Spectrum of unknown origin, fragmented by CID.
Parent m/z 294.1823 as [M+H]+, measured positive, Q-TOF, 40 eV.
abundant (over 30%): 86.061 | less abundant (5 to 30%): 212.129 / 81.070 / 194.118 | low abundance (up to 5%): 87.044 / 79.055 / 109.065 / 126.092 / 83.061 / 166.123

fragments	212.129 C11H18NO3+; 194.118 C11H16NO2+; 109.065 C7H9O+; 87.044 C4H7O2+; 86.061 C4H8NO+; 81.070 C6H9+; 79.055 C6H7+
formula	C15H23N3O3
rdbe	6
smiles	Cc1nccn1CCCC(=O)NC1CCC(C(=O)O)CC1
